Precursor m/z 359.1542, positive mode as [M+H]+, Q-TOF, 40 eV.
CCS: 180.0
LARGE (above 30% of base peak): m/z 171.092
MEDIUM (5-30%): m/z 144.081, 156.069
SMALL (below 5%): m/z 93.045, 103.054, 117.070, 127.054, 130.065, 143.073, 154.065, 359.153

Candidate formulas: C18H22N4O2S (+1.6 ppm), C13H23ClN8S (+4.0 ppm), C14H24F2O8 (+8.4 ppm); 78 CHNOPSFCl formulas within 10 ppm. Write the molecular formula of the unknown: C18H22N4O2S. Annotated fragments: 171.092 C11H11N2+, 156.069 C10H8N2+. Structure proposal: CC(NS(=O)(=O)CC1(C#N)CCCC1)c1cccc(-n2cccn2)c1.
